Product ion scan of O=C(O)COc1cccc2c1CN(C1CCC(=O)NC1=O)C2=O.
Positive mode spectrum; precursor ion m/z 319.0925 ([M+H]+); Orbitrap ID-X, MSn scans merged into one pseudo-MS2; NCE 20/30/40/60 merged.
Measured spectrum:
above 30% of base peak: 93.057,121.052 [C7H7NO+],208.061 [C10H10NO4+] | 5-30%: 66.046 [C5H6+],120.044 [C7H6NO+],149.047 [C8H7NO2+],150.055 [C8H8NO2+],187.063 [C11H9NO2+],246.076 [C13H12NO4+] | below 5%: 65.039 [C5H5+],84.044 [C4H6NO+],105.034 [C7H5O+],107.049 [C7H7O+],130.065 [C9H8N+],132.044 [C8H6NO+],159.068 [C10H9NO+]
